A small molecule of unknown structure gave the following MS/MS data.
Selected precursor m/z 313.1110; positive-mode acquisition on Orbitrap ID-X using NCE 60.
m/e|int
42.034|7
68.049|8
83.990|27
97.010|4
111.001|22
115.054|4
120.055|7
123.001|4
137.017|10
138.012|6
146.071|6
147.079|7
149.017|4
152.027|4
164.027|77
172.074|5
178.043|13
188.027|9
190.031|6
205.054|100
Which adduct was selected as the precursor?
[M+H]+
Dominant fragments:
205.054 C9H9N4S+, 190.031 C8H6N4S+, 188.027 C9H6N3S+, 172.074 C9H8N4+, 111.001 C4H3N2S+, 97.010 C5H5S+
Interpret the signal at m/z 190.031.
C8H6N4S+
Which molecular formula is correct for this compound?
C16H16N4OS
Equivalents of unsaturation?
11
SMILES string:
COc1ccc(Sc2nccnc2-n2nc(C)cc2C)cc1
Chemical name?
2-(3,5-dimethyl-1H-pyrazol-1-yl)-3-[(4-methoxyphenyl)sulfanyl]pyrazine
